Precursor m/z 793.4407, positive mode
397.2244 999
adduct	[2M+H]+
formula	C22H28N4O3
precursor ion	C44H57N8O6+
instrument	Bruker timsTOF Pro 2
collision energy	20 eV
ccs	291.1
